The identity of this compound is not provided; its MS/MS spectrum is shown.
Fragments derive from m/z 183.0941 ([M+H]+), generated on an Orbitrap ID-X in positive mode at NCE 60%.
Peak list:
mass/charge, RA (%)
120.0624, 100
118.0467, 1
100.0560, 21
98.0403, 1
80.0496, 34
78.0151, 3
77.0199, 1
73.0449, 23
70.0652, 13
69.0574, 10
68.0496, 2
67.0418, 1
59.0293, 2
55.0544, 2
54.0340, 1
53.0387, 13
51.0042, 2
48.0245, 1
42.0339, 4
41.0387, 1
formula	C6H12F2N2O2
class	Carboxylic acids and derivatives / Amino acids, peptides, and analogues
smiles	C(F)(F)C(N)(CCCN)C(=O)O
name	Eflornithine
